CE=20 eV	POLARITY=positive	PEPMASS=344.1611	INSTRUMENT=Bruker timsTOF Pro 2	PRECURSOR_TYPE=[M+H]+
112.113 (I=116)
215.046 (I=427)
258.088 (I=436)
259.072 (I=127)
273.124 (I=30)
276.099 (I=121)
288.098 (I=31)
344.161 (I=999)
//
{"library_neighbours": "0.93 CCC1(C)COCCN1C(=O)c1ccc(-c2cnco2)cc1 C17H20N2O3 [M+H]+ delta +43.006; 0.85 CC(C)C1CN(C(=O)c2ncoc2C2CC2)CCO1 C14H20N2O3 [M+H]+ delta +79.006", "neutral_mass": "343.1532", "candidate_formulas": "C18H21N3O4 (+1.8 ppm), C19H17N7 (-2.1 ppm), C16H18FN7O (-5.4 ppm); 50 CHNOPSFCl formulas within 10 ppm", "formula": "C18H21N3O4", "precursor_ion": "C18H22N3O4+", "groups": "carboxylic acid; amide; benzene ring; morpholine; pyrazole", "smiles": "CCCC1CN(C(=O)c2cc(C(=O)O)n(-c3ccccc3)n2)CCO1"}
